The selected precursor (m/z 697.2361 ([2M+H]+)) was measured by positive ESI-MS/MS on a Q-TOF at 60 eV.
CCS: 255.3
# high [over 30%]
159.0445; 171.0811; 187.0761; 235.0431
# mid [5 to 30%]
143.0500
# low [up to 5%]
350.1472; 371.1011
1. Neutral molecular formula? C17H20N2O4S
2. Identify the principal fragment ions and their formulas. 235.0431 C12H11O3S+; 171.0811 C12H11O+; 143.0500 C10H7O+
3. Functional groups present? lactam; sulfonamide; benzene ring
4. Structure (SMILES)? CCOc1ccc(S(=O)(=O)NC2CC(=O)N(C)C2)c2ccccc12
